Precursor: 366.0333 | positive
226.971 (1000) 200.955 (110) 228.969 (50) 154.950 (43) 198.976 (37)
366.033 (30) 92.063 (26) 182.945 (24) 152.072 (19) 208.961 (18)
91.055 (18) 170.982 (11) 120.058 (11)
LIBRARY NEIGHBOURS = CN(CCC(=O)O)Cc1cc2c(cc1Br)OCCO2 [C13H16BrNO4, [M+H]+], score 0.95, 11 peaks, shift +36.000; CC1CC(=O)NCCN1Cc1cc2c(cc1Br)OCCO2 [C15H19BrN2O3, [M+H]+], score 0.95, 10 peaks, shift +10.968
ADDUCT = [M+H]+
FORMULA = C16H16BrNO4
SMILES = O=C1CC2(CCC2)C(=O)N1Cc1cc2c(cc1Br)OCCO2
INSTRUMENT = Bruker timsTOF Pro 2
COLLISION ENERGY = stepped 20/40/60 eV
CCS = 170.0
